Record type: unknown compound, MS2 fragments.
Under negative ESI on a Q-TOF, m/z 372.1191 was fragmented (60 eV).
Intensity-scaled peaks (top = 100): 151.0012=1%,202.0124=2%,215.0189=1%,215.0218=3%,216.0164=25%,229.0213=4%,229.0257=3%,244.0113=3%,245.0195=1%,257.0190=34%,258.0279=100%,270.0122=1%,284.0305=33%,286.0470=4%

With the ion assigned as [M-H]-, the free molecule has mass 372.1191 + 1.0073 = 373.1264.
The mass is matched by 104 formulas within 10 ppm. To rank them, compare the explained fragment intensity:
C19H20FN3O2S +0.9 ppm, 98%
C18H19N3O6 -2.7 ppm, 98%
C14H21ClFN7S +3.2 ppm, 98%
Peak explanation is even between C19H20FN3O2S and C18H19N3O6. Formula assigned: C19H20FN3O2S (+0.9 ppm, RDBE 11).
Explained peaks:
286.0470 C14H9FN3OS-, loss of C5H10O
284.0305 C14H7FN3OS-, loss of C5H12O
257.0190 C13H6FN2OS-, loss of C6H13NO
229.0257 C12H6FN2S-, loss of C7H13NO2
216.0164 C11H5FN2S-, loss of C8H14NO2
Observed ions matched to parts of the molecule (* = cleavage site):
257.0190 *Cc1nc2cc(-c3ccc(F)cc3)sc2c(=O)[nH]1
Record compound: 2-[(2,6-dimethylmorpholin-4-yl)methyl]-6-(4-fluorophenyl)-3H,4H-thieno[3,2-d]pyrimidin-4-one [C19H20FN3O2S] CC1CN(Cc2nc3cc(-c4ccc(F)cc4)sc3c(=O)[nH]2)CC(C)O1
